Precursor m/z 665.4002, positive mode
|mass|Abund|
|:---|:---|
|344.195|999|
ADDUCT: [2M+Na]+
FORMULA: C17H27N3O3
FRAGMENTS: 344.195 C17H27N3NaO3+
INSTRUMENT: Bruker timsTOF Pro 2
COLLISION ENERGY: 20 eV
CCS: 246.1
